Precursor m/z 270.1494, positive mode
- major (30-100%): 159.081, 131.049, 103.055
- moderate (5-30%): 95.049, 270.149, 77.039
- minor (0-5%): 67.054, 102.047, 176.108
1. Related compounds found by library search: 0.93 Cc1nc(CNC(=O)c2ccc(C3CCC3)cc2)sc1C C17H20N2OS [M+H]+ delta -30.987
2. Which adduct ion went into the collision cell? [M+H-NH3]+
3. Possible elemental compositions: C17H22N2O2 (+1.9 ppm), C16H27ClO2 (-4.5 ppm), C12H23ClN6 (+4.9 ppm); 16 CHNOPSFCl formulas within 10 ppm
4. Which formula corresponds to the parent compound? C17H22N2O2
5. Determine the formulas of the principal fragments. 159.081 C11H11O+, 131.049 C9H7O+, 103.055 C8H7+
6. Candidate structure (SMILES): NC(=O)C1CCCC1NC(=O)c1ccc(C2CCC2)cc1
7. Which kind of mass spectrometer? Bruker timsTOF Pro 2
8. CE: stepped 20/40/60 eV
9. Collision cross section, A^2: 168.1
